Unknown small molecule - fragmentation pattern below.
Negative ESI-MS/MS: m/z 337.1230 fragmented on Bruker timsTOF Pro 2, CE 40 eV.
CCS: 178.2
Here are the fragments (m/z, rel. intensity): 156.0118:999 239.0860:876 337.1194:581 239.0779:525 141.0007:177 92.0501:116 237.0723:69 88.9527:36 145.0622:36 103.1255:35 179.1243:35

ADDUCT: [M-H]-
FORMULA: C16H22N2O4S
SMILES: O=C(C1CCCO1)N1CCCC(NS(=O)(=O)c2ccccc2)C1
